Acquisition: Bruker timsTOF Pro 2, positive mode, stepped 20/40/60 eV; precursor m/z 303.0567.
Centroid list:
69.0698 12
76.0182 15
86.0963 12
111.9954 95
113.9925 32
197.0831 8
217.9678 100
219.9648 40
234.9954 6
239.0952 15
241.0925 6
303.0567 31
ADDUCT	[M+H]+
CANDIDATE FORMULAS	C12H15ClN2O3S (+0.8 ppm), C9H16ClFN2O4S (-3.0 ppm), C11H12F2N4S2 (+7.5 ppm); 66 CHNOPSFCl formulas within 10 ppm
FORMULA	C12H15ClN2O3S
PRECURSOR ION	C12H16ClN2O3S+
FRAGMENTS	217.9678 C7H5ClNO3S+, 111.9954 C5H3ClN+, 76.0182 C5H2N+
SMILES	CC(NC(=O)CS(=O)(=O)c1ncccc1Cl)C1CC1
